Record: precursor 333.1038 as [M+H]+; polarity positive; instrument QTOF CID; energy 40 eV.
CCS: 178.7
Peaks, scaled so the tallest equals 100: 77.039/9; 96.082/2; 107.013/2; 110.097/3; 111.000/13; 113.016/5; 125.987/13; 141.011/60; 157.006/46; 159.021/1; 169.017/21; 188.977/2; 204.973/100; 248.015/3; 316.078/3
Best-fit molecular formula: C14H21ClN2O3S. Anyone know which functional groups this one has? methoxy, primary amine, sulfonamide, benzene ring, piperidine, aryl chloride. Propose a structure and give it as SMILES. COc1ccc(S(=O)(=O)N2CCCC(C(C)N)C2)cc1Cl. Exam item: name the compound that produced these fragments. 1-[1-(3-chloro-4-methoxybenzenesulfonyl)piperidin-3-yl]ethan-1-amine.
